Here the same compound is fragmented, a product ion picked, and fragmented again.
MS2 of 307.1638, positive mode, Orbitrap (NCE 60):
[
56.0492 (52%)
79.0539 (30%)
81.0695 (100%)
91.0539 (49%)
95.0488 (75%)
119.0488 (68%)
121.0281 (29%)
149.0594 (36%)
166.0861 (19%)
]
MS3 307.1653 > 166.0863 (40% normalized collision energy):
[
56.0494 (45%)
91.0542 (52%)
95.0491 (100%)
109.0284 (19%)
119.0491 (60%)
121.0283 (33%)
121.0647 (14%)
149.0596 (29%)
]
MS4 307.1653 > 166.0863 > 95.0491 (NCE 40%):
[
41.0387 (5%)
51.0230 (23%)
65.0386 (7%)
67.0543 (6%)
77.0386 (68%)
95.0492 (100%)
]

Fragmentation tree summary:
C16H23N2O4+ -(C7H11NO2)-> C9H12NO2+ -(C3H5NO)-> C6H7O+
Adduct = [M+H]+
Formula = C16H22N2O4
Smiles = c12ccccc1OC(CNC(=O)NC1CCC(O)CC1)CO2
